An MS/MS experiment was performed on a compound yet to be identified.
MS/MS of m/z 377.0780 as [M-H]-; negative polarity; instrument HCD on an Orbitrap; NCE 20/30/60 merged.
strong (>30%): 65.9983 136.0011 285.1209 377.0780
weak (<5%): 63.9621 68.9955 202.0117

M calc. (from [M-H]-): 377.0780 + 1.0073 = 378.0853 Da
Mass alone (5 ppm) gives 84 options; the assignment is C15H17F3N2O4S, error -2.2 ppm, RDBE 7.
The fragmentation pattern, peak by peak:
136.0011 C4HF3NO-, loss of C11H15NO3S
65.9983 C3NO-, loss of C12H16F3NO3S
Fragment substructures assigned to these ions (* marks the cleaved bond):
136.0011 *c1cc(C(F)(F)F)on1
65.9983 *c1cc(*)on1
The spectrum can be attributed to N-CYCLOHEPTYL-5-[5-(TRIFLUOROMETHYL)-1,2-OXAZOL-3-YL]FURAN-2-SULFONAMIDE, C15H17F3N2O4S, O=S(=O)(NC1CCCCCC1)c1ccc(-c2cc(C(F)(F)F)on2)o1.
